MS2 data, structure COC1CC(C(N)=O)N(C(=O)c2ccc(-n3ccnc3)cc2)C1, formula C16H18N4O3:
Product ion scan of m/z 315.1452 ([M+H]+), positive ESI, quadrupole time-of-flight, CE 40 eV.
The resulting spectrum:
peak_mz	INTENSITY
143.0613	20
144.0691	100
171.0563	31
173.0718	5
189.0667	6
212.0833	8
214.0986	9
238.0985	17
240.1138	6
270.1245	43
272.1401	13
315.1464	67
CCS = 178.9
